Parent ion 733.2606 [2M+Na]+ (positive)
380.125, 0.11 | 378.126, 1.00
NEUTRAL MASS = 355.1354
FORMULA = C19H21N3O2S
PRECURSOR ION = C38H42N6NaO4S2+
INSTRUMENT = Bruker timsTOF Pro 2
COLLISION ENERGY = 20/40/60 eV combined
CCS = 274.2
